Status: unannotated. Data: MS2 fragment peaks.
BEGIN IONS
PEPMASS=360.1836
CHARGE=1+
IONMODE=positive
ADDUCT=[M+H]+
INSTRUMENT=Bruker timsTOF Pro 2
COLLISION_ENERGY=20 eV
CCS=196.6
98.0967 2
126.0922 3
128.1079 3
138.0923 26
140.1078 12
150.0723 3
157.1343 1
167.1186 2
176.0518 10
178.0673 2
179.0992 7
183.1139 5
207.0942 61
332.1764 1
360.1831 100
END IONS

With [M+H]+ as the ion type, we get M = 360.1836 - 1.0073 = 359.1763.
Entry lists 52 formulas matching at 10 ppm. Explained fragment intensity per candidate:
C9H24F2N9O2P +1.3 ppm, 98%
C18H22FN5O2 +1.6 ppm, 100%
C15H23F2N5O3 -1.6 ppm, 93%
C21H21N5O +4.8 ppm, 93%
With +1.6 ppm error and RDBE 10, C18H22FN5O2 fits the fragments better than the alternatives.
Fragment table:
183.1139 C9H15N2O2+, loss of C9H8FN3
140.1078 C8H14NO+, loss of C10H9FN4O
Fragments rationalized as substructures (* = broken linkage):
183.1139 *C(=O)NCC1CN(C2CC2)CCO1
140.1078 *CC1CN(C2CC2)CCO1
The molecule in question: N-[(4-cyclopropylmorpholin-2-yl)methyl]-1-(4-fluoro-2-methylphenyl)-1H-1,2,3-triazole-4-carboxamide (C18H22FN5O2), SMILES Cc1cc(F)ccc1-n1cc(C(=O)NCC2CN(C3CC3)CCO2)nn1.
Without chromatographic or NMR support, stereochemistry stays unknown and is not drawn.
